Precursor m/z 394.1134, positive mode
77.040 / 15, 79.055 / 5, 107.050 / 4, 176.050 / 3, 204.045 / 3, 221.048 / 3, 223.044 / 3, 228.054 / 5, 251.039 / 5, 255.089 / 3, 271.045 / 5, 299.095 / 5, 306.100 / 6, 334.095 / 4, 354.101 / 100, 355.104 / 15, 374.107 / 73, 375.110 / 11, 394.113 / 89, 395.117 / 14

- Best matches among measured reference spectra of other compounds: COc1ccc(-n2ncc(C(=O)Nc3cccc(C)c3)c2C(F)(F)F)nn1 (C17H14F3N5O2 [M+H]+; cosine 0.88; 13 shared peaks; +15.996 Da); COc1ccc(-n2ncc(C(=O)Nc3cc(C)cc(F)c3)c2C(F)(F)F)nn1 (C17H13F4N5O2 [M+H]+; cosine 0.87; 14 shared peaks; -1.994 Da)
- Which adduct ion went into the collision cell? [M+H]+
- Formula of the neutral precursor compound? C17H14F3N5O3
- What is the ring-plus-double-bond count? 12
- Any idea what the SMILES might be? COc1ccc(-n2ncc(C(=O)Nc3ccc(O)c(C)c3)c2C(F)(F)F)nn1
- MS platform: Bruker timsTOF Pro 2
- Energy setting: stepped 20/40/60 eV
- Collision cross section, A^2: 189.8
